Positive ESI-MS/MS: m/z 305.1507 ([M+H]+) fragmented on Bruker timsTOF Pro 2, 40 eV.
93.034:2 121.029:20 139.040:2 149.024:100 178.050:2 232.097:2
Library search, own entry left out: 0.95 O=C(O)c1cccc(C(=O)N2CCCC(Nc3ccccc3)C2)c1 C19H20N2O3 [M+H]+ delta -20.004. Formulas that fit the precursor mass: C13H21FN2O5 (-0.1 ppm), C8H22ClFN6O3 (+2.7 ppm), C16H20N2O4 (+3.7 ppm), C12H24F3O3P (+6.3 ppm), C13H24N2O4S (-7.4 ppm); 31 CHNOPSFCl formulas within 10 ppm. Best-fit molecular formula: C16H20N2O4. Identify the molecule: 4-[4-(N-methylacetamido)piperidine-1-carbonyl]benzoic acid. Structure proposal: CC(=O)N(C)C1CCN(C(=O)c2ccc(C(=O)O)cc2)CC1.
